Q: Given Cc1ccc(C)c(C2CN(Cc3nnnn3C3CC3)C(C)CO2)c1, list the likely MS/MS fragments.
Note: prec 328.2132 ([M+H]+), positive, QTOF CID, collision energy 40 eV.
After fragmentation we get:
91.055 21 C7H7+
119.086 50 C9H11+
131.074 18 C9H9N+
131.086 100 C10H11+
133.101 51 C10H13+
144.082 31 C10H10N+
145.089 42 C10H11N+
146.095 28 C10H12N+
158.097 24 C11H12N+
160.112 50 C11H14N+
188.144 46 C13H18N+
218.154 60 C14H20NO+
CCS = 180.2
